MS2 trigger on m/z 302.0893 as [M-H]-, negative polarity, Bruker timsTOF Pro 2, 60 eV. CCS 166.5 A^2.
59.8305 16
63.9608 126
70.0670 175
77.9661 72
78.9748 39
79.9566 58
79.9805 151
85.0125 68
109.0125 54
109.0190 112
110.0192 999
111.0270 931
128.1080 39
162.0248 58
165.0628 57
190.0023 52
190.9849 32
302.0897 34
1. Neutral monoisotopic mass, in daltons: 303.0963
2. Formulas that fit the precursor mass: C11H15F2N5OS (+0.1 ppm), C13H21NO3S2 (+1.0 ppm), C10H14FN5O5 (-4.4 ppm), C11H20F3NOS2 (+9.0 ppm); 42 CHNOPSFCl formulas within 10 ppm
3. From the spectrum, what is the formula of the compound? C13H21NO3S2
4. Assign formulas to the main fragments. 111.0270 C6H7S-; 110.0192 C6H6S-; 79.9805 H2NO2S-; 70.0670 C4H8N-; 63.9608 O2S-
5. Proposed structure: CCC1(NS(=O)(=O)c2cc(C)sc2C)CCOCC1
